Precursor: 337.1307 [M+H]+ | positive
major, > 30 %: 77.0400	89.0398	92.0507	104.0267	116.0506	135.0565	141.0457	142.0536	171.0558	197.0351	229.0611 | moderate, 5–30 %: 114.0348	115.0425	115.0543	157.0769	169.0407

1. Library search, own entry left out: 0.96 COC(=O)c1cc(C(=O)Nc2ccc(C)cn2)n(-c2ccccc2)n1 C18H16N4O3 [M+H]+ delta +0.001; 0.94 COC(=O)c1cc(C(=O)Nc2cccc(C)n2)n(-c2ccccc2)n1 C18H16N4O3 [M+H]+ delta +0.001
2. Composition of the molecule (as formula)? C18H16N4O3
3. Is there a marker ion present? 77.0400 = phenyl
4. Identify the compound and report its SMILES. c1c(C(=O)OC)nn(-c2ccccc2)c1C(=O)Nc1cc(C)ccn1
5. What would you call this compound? methyl 5-[(4-methylpyridin-2-yl)carbamoyl]-1-phenyl-1H-pyrazole-3-carboxylate
6. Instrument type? Bruker timsTOF Pro 2
7. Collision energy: 60 eV
8. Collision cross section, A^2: 183.9
